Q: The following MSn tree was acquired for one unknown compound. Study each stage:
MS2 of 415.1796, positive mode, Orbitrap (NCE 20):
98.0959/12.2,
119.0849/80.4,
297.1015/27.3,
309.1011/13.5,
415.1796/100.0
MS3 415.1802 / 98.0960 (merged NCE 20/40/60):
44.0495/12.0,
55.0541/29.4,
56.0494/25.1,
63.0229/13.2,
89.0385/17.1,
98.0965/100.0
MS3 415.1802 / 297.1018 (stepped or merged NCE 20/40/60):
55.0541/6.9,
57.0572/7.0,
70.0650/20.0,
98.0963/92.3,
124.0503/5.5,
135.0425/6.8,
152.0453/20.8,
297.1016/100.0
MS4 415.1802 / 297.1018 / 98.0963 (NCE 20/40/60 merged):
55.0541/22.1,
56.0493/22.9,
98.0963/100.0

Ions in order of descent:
C21H27N4O3S+, minus C15H15N3O3S gives C6H12N+
C21H27N4O3S+, minus C9H10 gives C12H17N4O3S+, minus C6H5N3O3S gives C6H12N+
Precursor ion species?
[M+H]+
Suggest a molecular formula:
C21H26N4O3S
Please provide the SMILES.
Cc1ccc(C)c(Cn2nc3c(S(=O)(=O)N4CCCCCC4)cccn3c2=O)c1
